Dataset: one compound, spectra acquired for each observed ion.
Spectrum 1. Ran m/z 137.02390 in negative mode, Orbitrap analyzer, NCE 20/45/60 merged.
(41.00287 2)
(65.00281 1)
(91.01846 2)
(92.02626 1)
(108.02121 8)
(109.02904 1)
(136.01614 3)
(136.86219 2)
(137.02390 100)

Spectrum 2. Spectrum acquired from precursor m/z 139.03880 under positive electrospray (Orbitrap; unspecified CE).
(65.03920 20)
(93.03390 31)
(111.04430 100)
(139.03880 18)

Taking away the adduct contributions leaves 138.0312 from 137.02390 as [M-H]-; 138.0315 from 139.03880 as [M+H]+.
{"formula": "C7H6O3", "fragments": "from the [M-H]- precursor, 108.02121 C6H4O2-", "class": "Organic oxygen compounds > Organooxygen compounds > Carbonyl compounds", "smiles": "O=Cc1ccc(O)c(O)c1", "name": "3,4-Dihydroxybenzaldehyde"}
